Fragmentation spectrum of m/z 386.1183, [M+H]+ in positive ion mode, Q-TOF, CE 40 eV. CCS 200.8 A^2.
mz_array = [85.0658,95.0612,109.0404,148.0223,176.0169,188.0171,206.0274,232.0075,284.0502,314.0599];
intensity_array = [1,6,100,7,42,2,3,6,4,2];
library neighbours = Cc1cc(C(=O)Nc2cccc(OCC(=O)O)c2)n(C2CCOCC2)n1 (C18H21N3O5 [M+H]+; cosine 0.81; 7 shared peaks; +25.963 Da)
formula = C19H19N3O4S
groups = carboxylic acid; amide; benzene ring; thiophene; pyrazole
smiles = Cc1cc(C(=O)Nc2ccc3sc(C(=O)O)cc3c2)n(C2CCOCC2)n1
